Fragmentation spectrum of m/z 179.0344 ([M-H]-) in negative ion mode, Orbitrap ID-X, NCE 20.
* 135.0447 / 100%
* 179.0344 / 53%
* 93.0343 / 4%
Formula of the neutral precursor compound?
C9H8O4
Write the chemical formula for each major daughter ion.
135.0447 C8H7O2-; 93.0343 C6H5O-
Molecular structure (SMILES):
O=C(O)c1cc(C(C)=O)ccc1O
Chemical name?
5-Acetylsalicylic acid
